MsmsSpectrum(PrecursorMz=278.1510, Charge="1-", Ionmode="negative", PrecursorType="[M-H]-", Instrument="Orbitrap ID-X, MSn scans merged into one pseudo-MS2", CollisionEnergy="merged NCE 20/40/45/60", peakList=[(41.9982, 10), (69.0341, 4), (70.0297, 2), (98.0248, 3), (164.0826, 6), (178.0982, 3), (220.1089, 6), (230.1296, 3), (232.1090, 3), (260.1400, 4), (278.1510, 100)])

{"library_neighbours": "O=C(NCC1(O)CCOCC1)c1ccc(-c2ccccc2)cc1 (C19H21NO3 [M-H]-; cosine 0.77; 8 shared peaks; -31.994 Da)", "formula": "C14H21N3O3", "fragments": "260.1400 C14H18N3O2-, 220.1089 C11H14N3O2-, 178.0982 C9H12N3O-, 164.0826 C8H10N3O-, 98.0248 C4H4NO2-, 69.0341 C4H5O-, 41.9982 CNO-", "diagnostic_ions": "41.9982 = cyanate", "smiles": "C1(O)(CNC(=O)c2ccc(N(C)C)nc2)CCOCC1"}
